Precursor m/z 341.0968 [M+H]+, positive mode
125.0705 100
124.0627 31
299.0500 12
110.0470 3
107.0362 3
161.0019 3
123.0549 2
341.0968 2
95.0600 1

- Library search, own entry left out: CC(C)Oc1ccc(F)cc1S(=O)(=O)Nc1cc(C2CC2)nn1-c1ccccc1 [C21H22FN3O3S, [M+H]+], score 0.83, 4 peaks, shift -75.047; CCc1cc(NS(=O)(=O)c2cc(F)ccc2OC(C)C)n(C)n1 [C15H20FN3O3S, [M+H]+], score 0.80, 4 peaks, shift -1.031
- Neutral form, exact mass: 340.0893
- Possible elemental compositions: C15H17FN2O4S (+0.6 ppm), C10H21ClN6OS2 (-3.4 ppm), C16H18F2N2S2 (+4.6 ppm); 52 CHNOPSFCl formulas within 5 ppm
- Molecular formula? C15H17FN2O4S
- Connectivity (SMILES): COc1ncccc1NS(=O)(=O)c1cc(F)ccc1OC(C)C
- Instrument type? Orbitrap ID-X
- Collision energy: NCE 30%
